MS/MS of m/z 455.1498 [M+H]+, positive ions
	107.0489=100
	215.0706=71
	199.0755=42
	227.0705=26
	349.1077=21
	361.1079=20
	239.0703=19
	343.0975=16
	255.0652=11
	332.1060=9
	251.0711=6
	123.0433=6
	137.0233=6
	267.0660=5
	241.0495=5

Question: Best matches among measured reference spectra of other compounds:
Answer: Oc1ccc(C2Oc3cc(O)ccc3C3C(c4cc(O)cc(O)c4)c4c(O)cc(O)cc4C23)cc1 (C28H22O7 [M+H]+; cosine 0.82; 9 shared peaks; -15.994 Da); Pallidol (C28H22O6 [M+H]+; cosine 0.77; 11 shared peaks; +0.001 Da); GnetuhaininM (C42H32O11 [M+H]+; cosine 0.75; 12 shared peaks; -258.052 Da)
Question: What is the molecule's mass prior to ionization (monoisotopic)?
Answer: 454.1416
Question: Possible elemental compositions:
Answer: C17H24F6O7 (-0.2 ppm), C28H22O6 (+1.9 ppm), C15H29F2O11P (+2.1 ppm), C20H33Cl2FN2S2 (-4.6 ppm), C12H27N10O3PS2 (-4.7 ppm); 148 CHNOPSFCl formulas within 5 ppm
Question: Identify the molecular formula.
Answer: C28H22O6
Question: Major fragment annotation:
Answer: 349.1077 C21H17O5+, 227.0705 C14H11O3+, 215.0706 C13H11O3+, 199.0755 C13H11O2+, 107.0489 C7H7O+
Question: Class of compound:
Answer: 2-arylbenzofuran flavonoids
Question: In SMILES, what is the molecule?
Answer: Oc1ccc(C2Oc3cc(O)cc(C=Cc4ccc(O)cc4)c3C2c2cc(O)cc(O)c2)cc1
Question: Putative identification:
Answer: Epsilon-viniferin
Question: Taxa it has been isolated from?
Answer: Vitis vinifera, Gnetum parvifolium, Vitis heyneana and others
Question: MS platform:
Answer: Orbitrap ID-X
Question: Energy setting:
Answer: 30% (normalized)
